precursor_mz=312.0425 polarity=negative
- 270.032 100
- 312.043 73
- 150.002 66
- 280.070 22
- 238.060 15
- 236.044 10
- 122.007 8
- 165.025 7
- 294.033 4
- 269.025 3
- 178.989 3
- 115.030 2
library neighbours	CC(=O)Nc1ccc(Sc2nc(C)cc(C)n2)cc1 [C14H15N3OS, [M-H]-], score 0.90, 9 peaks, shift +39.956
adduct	[M-H]-
formula	C13H10F3N3OS
fragments	294.033 C13H7F3N3S-, 270.032 C11H7F3N3S-, 178.989 C5H2F3N2S-, 150.002 C7H4NOS-, 122.007 C6H4NS-
neutral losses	H2O (water) to 294.033; C2H2O (ketene) to 270.032
name	N-(4-{[4-(trifluoromethyl)pyrimidin-2-yl]sulfanyl}phenyl)acetamide
smiles	CC(=O)Nc1ccc(Sc2nccc(C(F)(F)F)n2)cc1
instrument	Bruker timsTOF Pro 2
collision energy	stepped 20/40/60 eV
ccs	172.0
